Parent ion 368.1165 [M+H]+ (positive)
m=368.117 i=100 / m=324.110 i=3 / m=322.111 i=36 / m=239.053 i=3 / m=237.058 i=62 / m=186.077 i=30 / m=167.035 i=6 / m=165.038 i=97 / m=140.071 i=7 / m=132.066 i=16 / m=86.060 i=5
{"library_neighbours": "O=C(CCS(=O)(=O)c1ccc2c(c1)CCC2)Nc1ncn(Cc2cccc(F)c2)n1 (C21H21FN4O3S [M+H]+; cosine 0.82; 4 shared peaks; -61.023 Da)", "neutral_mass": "367.1090", "candidate_formulas": "C17H21NO6S (+0.7 ppm), C11H23F2NO8S (-5.5 ppm), C8H24ClFN7O2PS (-8.2 ppm), C12H19F2N5O4S (-9.1 ppm); 109 CHNOPSFCl formulas within 10 ppm", "formula": "C17H21NO6S", "fragments": "322.111 C16H20NO4S+, 237.058 C12H13O3S+, 165.038 C9H9OS+", "smiles": "C1COC(C(=O)O)CN1C(=O)CCS(=O)(=O)c1ccc2c(c1)CCC2", "instrument": "Bruker timsTOF Pro 2", "collision_energy": "20 eV", "ccs": "186.6"}
